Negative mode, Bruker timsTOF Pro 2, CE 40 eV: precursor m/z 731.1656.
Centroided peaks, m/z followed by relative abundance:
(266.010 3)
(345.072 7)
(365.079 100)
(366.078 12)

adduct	[2M-H]-
neutral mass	366.0861
formula	C14H17F3N2O4S
rdbe	6
